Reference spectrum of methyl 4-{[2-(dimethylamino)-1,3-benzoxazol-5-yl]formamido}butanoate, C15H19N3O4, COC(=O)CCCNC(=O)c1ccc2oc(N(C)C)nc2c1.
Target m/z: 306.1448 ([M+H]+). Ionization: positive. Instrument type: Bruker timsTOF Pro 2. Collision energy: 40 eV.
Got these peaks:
 ProductMz          I
---------------------
   132.046          3
   133.077         20
   161.072        100
   163.086          3
   175.051          4
   189.066         66
